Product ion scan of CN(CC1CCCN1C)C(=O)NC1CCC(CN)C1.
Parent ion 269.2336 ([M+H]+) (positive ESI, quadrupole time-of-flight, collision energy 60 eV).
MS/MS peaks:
98.098,100[C6H12N+] 96.081,14[C6H10N+] 70.065,6[C4H8N+] 81.071,6[C6H9+] 80.050,3[C5H6N+]
CCS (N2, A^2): 169.6
